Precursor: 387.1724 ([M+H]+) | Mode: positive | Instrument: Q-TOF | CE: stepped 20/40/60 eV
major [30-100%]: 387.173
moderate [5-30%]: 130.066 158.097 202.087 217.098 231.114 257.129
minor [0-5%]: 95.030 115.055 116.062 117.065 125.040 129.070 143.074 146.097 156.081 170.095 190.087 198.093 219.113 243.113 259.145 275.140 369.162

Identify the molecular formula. C21H23FN2O4. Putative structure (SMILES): O=C1OCCN1c1cccc2c1CCN(CC(O)COc1ccc(F)cc1)C2.
